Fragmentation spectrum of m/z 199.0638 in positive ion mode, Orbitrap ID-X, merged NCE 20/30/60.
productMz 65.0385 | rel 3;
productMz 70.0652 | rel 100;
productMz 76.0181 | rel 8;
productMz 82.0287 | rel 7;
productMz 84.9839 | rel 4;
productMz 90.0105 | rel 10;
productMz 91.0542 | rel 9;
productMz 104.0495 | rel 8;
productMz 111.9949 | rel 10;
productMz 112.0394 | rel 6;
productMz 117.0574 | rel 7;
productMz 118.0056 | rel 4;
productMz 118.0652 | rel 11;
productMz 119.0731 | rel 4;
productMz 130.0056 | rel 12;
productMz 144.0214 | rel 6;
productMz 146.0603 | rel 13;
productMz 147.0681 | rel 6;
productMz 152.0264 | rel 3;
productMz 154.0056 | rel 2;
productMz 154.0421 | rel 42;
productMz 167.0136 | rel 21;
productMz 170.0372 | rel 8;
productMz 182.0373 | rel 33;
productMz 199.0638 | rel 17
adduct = [M+H]+
neutral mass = 198.0560
formula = C9H11ClN2O
precursor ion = C9H12ClN2O+
class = Organooxygen compounds / Ethers
name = Tebanicline
smiles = Clc1ccc(OCC2CCN2)cn1
